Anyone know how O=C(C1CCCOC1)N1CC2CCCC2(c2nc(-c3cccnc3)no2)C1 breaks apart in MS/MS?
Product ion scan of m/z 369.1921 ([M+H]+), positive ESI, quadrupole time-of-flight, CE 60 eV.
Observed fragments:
110.0969   100; 81.0702   54; 214.0976   41; 120.0563   36; 257.1404   31; 93.0701   22; 67.0544   22; 85.0648   18
